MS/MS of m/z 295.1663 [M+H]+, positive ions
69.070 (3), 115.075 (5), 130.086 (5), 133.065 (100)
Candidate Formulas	C16H18N6 (-0.9 ppm), C8H22N8O2S (+1.3 ppm), C13H27O5P (-2.0 ppm), C13H27FN2S2 (-3.2 ppm), C15H22N2O4 (+3.6 ppm); 12 CHNOPSFCl formulas within 5 ppm
Formula	C15H22N2O4
Fragments	133.065 C9H9O+, 130.086 C6H12NO2+, 115.075 C6H11O2+, 69.070 C5H9+
Class	Benzene and substituted derivatives / Benzoic acids and derivatives
Smiles	Cc1cc(C)cc(C(=O)NOCCCCCC(=O)NO)c1
Instrument	Orbitrap ID-X
Collision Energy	20% (normalized)
